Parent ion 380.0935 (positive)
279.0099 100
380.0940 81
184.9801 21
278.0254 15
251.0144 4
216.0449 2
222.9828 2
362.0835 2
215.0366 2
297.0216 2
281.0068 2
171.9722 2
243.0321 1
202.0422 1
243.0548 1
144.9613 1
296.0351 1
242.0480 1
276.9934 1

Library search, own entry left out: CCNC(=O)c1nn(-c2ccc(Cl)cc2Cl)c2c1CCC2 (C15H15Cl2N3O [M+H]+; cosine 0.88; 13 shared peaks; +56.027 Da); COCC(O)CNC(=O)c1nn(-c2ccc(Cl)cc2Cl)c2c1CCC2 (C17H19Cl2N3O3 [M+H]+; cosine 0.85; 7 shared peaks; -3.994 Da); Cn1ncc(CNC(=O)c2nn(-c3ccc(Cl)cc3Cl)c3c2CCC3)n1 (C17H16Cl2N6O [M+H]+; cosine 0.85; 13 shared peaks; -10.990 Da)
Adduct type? [M+H]+
Neutral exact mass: 379.0854
Formula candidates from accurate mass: C18H19Cl2N3O2 (+2.1 ppm), C13H18FN3O7S (+3.4 ppm), C9H23ClN5O5PS (+4.3 ppm), C12H17F4NO8 (-7.4 ppm), C18H22NO2PS2 (+8.6 ppm); 145 CHNOPSFCl formulas within 10 ppm
Molecular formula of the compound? C18H19Cl2N3O2
What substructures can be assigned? amide, benzene ring, pyrazole, aryl chloride
Q: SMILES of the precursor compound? c1(-n2nc(C(=O)NC3CCCOC3)c3c2CCC3)ccc(Cl)cc1Cl
MS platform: Bruker timsTOF Pro 2
Collision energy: stepped 20/40/60 eV
Collision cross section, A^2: 192.4
